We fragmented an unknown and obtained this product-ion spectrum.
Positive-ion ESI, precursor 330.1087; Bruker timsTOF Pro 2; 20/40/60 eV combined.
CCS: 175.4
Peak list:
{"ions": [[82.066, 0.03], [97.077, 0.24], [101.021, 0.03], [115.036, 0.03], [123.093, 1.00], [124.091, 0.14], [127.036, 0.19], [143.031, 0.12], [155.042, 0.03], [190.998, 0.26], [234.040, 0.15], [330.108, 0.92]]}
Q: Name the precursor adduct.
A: [M+H]+
Q: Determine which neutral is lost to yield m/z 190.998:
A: C7H13N3
Q: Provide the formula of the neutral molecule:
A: C14H17F2N3O2S
Q: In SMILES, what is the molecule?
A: Cc1cc(S(=O)(=O)NC(C)c2cnn(C)c2C)c(F)cc1F
